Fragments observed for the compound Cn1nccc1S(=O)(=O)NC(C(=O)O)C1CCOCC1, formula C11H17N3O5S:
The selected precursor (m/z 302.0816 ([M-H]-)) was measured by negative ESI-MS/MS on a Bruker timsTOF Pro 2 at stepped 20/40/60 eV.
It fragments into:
strong (>30%): 145.008 [C4H5N2O2S-] 160.019 [C4H6N3O2S-] 302.082 [C11H16N3O5S-]
medium (5-30%): 77.966 [NO2S-] 81.047 [C4H5N2-]
Ion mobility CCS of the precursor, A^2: 162.1
